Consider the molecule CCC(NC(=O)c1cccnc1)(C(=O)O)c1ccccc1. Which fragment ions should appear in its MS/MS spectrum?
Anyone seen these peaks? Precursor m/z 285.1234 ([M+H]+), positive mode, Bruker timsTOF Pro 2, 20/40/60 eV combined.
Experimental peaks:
285.1238, 72 C16H17N2O3+
239.1184, 43 C15H15N2O+
210.0793, 8 C13H10N2O+
181.0771, 7 C12H9N2+
123.0562, 100 C6H7N2O+
106.0296, 8 C6H4NO+
80.0500, 32 C5H6N+
78.0344, 16 C5H4N+
